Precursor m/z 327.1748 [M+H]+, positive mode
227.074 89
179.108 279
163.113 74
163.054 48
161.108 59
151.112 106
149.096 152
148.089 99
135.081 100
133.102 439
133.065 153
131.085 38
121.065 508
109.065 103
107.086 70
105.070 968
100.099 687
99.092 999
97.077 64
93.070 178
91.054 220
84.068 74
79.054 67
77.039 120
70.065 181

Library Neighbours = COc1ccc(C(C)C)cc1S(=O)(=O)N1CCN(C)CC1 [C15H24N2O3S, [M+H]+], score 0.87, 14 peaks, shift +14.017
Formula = C16H26N2O3S
Fragments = 105.070 C8H9+, 100.099 C5H12N2+, 99.092 C5H11N2+
Diagnostic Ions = 91.054 = benzyl/tropylium; 77.039 = phenyl
Smiles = COc1cc(C)c(C(C)C)cc1S(=O)(=O)N1CCN(C)CC1
Instrument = Bruker timsTOF Pro 2
Collision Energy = 40 eV
Ccs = 180.0
